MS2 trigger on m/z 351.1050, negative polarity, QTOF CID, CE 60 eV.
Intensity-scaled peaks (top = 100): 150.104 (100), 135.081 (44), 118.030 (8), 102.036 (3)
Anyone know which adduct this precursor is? [M+Cl]-. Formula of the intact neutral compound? C16H20N4OS. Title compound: N-(2-methyl-4,5,6,7-tetrahydro-2H-indazol-3-yl)-2-{[(pyridin-2-yl)methyl]sulfanyl}acetamide. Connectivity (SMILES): C1CCCc2nn(C)c(NC(=O)CSCc3ccccn3)c21.
